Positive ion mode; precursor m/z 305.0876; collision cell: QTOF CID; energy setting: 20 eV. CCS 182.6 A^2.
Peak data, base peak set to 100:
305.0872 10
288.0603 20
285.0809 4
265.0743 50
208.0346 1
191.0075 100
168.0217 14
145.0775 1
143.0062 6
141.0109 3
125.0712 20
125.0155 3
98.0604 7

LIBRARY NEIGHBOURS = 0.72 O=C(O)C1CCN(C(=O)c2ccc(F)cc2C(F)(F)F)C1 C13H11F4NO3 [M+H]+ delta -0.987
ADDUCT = [M+H]+
NEUTRAL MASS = 304.0790
CANDIDATE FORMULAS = C11H14F2N4O2S (-0.8 ppm), C13H15ClF2N2O2 (+4.3 ppm), C8H15F3N4O3S (-4.5 ppm), C13H17FO5S (+7.4 ppm), C11H19F3O2S2 (+8.1 ppm); 57 CHNOPSFCl formulas within 10 ppm
FORMULA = C13H15ClF2N2O2
SMILES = O=C1CCC(NCc2cc(Cl)ccc2OC(F)F)CN1
